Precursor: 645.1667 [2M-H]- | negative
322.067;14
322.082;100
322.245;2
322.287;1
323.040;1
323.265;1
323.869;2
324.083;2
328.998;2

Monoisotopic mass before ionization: 323.0882. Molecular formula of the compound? C15H12F3N3O2. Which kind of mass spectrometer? Bruker timsTOF Pro 2. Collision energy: 20 eV. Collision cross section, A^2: 246.4.
